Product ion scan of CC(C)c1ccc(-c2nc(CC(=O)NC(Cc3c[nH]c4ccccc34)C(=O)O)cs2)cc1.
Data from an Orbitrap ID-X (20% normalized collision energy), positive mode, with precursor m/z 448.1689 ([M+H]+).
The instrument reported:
159.092 (132)
188.071 (59)
216.084 (110)
244.079 (182)
262.089 (484)
271.090 (83)
402.163 (293)
448.169 (1000)
